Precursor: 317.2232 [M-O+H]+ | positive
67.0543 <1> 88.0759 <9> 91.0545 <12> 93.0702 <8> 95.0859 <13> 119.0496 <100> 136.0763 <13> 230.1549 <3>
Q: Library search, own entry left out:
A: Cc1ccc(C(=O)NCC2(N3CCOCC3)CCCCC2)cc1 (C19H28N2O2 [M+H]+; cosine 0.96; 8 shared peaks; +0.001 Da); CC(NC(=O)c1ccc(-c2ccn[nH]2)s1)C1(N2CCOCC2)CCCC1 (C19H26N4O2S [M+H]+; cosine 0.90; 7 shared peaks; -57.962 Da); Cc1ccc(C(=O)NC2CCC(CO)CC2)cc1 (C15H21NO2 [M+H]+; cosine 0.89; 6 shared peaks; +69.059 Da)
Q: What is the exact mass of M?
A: 332.2100
Q: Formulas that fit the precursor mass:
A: C19H28N2O3 (+2.5 ppm), C17H25FN6 (-4.9 ppm), C16H29F5O (-9.1 ppm), C24H28O (-9.6 ppm); 19 CHNOPSFCl formulas within 10 ppm
Q: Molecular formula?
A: C19H28N2O3
Q: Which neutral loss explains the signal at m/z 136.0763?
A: C11H19NO
Q: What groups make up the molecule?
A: amide; tertiary amine; benzene ring; morpholine
Q: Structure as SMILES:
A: CCOCc1ccccc1CNC(=O)CN1CCOC2(CCC2)C1
Q: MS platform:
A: Bruker timsTOF Pro 2
Q: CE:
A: 40 eV
Q: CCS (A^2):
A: 178.3
